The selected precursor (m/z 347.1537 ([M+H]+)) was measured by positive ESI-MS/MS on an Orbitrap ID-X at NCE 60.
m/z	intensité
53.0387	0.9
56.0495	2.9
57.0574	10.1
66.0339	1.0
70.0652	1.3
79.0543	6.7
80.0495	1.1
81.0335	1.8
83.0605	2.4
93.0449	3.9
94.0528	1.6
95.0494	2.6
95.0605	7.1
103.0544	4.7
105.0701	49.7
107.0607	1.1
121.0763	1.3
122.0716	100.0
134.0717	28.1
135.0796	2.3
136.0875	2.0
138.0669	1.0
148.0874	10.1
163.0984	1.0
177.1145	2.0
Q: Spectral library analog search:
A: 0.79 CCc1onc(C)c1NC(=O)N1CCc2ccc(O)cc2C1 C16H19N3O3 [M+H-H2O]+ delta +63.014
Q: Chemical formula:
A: C17H22N4O2S
Q: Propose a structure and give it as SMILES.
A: Cc1ccc(N2CC(N(C)S(=O)(=O)CCc3ccccc3)C2)nn1
Q: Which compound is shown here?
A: N-methyl-N-[1-(6-methylpyridazin-3-yl)azetidin-3-yl]-2-phenylethane-1-sulfonamide
